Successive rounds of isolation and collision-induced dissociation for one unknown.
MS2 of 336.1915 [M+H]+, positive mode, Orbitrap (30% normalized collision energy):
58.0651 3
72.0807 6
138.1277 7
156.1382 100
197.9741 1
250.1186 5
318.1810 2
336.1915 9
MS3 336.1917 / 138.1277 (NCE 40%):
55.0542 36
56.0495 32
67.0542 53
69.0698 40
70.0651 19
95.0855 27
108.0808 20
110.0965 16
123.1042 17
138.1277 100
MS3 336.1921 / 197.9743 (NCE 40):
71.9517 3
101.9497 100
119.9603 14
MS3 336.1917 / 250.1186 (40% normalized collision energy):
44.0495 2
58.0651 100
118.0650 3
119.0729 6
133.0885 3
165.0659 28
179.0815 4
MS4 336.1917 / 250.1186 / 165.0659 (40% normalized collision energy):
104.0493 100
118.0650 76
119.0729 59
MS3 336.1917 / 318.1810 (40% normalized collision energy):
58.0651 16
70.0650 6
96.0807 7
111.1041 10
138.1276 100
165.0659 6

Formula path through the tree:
C17H26N3O4+, minus C8H10N2O4 gives C9H16N+
C17H26N3O4+, minus C5H10O gives C12H16N3O3+, minus C4H7NO gives C8H9N2O2+
C17H26N3O4+, minus H2O gives C17H24N3O3+
From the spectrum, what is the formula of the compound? C17H25N3O4. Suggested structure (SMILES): Cc1c(NC(=O)C(C)N2CCCC(C(C)O)C2)cccc1[N+](=O)[O-].
